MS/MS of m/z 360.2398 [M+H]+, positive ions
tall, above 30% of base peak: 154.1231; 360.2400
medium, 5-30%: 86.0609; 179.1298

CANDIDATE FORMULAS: C10H31FN9O2P (+0.8 ppm), C19H29N5O2 (+1.1 ppm), C14H32F3N5S (-1.5 ppm), C14H27F2N9 (-9.0 ppm), C11H30FN7O5 (+9.1 ppm); 19 CHNOPSFCl formulas within 10 ppm
FORMULA: C19H29N5O2
SMILES: O=C(C1COCCN1CC1CCC1)N1CCC(Nc2cccnn2)CC1
NAME: N-{1-[4-(cyclobutylmethyl)morpholine-3-carbonyl]piperidin-4-yl}pyridazin-3-amine
INSTRUMENT: Bruker timsTOF Pro 2
COLLISION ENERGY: 20/40/60 eV combined
CCS: 181.7
